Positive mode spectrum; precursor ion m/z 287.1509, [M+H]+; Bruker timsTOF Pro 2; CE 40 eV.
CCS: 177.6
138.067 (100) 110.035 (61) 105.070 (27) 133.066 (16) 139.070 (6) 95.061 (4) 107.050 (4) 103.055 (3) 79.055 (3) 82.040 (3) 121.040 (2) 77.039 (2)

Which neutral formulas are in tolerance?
C15H18N4O2 (+2.3 ppm), C7H23ClN8S (-6.5 ppm), C8H15FN10O (+7.7 ppm), C12H22N4O2S (-9.5 ppm); 23 CHNOPSFCl formulas within 10 ppm
Best-fit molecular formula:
C15H18N4O2
Sum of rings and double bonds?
9
What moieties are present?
urea; benzene ring; pyrazole
Structure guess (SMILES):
CCn1cc(NC(=O)NC2COc3ccccc3C2)cn1
